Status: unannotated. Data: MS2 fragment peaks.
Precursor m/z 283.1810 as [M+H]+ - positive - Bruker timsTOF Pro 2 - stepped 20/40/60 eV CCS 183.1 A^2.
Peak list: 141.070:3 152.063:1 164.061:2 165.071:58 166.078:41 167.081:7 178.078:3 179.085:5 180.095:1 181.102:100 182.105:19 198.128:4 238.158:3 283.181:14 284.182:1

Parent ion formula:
C18H23N2O+
Molecular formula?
C18H22N2O
Can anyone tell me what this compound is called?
(2S)-N-({4'-methyl-[1,1'-biphenyl]-3-yl}methyl)-2-(methylamino)propanamide
Structure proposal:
CNC(C)C(=O)NCc1cccc(-c2ccc(C)cc2)c1
